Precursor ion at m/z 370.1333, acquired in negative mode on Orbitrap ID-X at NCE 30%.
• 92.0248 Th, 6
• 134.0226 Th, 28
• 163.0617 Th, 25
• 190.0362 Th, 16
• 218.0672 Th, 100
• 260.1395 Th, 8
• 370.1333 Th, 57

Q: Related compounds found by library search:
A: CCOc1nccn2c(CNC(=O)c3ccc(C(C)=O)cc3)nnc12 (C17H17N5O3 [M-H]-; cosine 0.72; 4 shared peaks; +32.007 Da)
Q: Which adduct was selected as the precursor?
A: [M-H]-
Q: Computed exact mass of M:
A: 371.1416
Q: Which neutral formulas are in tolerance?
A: C13H22ClN9S (-0.4 ppm), C20H22ClN3O2 (+1.4 ppm), C19H22N3O3P (+1.9 ppm), C18H21N5O2S (-2.7 ppm), C14H23F2NO8 (+3.8 ppm); 38 CHNOPSFCl formulas within 5 ppm
Q: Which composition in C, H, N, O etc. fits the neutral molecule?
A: C18H21N5O2S
Q: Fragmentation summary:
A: 218.0672 C9H8N5O2-, 190.0362 C7H4N5O2-, 163.0617 C7H7N4O-, 134.0226 C5H2N4O-
Q: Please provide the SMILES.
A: CCOc1nccn2c(CNC(=O)C3(c4cccs4)CCCC3)nnc12
